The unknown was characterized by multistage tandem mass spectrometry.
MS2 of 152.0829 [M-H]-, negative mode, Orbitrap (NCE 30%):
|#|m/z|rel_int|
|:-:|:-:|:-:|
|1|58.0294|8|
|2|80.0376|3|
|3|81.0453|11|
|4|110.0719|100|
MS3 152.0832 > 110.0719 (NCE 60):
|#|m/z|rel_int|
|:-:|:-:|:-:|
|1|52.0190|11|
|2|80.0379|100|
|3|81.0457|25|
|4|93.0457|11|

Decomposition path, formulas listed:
C7H10N3O- -(C2H2O)-> C5H8N3-
Question: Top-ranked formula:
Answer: C7H11N3O
Question: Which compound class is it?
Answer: Organic acids and derivatives > Carboxylic acids and derivatives > Carboxylic acid derivatives
Question: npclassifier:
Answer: Alkaloids / Histidine alkaloids / Imidazole alkaloids
Question: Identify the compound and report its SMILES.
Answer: C(C)(=O)NCCc1cnc[nH]1
Question: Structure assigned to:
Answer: N-Acetylhistamine
